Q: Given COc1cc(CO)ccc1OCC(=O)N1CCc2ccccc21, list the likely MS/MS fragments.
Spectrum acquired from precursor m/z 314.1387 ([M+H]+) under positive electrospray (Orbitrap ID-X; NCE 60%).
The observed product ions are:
43.0177/2 C2H3O+, 79.0538/2 C6H7+, 91.0538/6 C7H7+, 105.0695/3 C8H9+, 106.0407/2 C7H6O+, 117.0569/5 C8H7N+, 118.0647/100 C8H8N+, 119.0725/94 C8H9N+, 120.0803/4 C8H10N+, 122.0358/6 C7H6O2+, 132.0803/41 C9H10N+, 137.0594/7 C8H9O2+, 146.0596/6 C9H8NO+, 149.0592/6 C9H9O2+, 152.0464/12 C8H8O3+, 160.0753/4 C10H10NO+, 161.0831/22 C10H11NO+
